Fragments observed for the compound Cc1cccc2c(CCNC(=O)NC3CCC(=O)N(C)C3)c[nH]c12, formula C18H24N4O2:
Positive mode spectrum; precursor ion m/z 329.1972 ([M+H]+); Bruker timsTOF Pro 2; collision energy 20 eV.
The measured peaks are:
major (>30%) at m/z 129.1028; 158.0970; 329.1976.
moderate (5-30%) at m/z 112.0759; 201.1029.
minor (<5%) at m/z 98.0600; 141.0666; 155.0820; 172.1088; 175.1235; 298.1553.
Collision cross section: 168.5
